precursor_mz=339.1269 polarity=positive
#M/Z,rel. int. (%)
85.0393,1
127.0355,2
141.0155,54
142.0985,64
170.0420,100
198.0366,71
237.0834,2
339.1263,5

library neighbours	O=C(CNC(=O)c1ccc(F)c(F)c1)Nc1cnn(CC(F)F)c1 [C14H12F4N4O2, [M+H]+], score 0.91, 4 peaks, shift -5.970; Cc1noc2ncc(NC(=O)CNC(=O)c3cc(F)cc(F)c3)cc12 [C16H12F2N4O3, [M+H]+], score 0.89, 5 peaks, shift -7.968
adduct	[M+H]+
candidate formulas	C10H19F5N4OS (-1.0 ppm), C15H16F2N4O3 (+1.7 ppm), C19H24Cl2O (-2.4 ppm), C11H20F5N2O2P (+4.0 ppm), C13H15F5N4O (+8.9 ppm); 71 CHNOPSFCl formulas within 10 ppm
formula	C15H16F2N4O3
fragments	198.0366 C9H6F2NO2+; 170.0420 C8H6F2NO+; 142.0985 C6H12N3O+
groups	amide; benzene ring; aryl fluoride
smiles	c1c(F)cc(C(=O)NCC(=O)N(C)C(C)c2nc(C)no2)cc1F
name	2-[(3,5-difluorophenyl)formamido]-N-methyl-N-[1-(3-methyl-1,2,4-oxadiazol-5-yl)ethyl]acetamide
instrument	Bruker timsTOF Pro 2
collision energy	20 eV
ccs	171.9
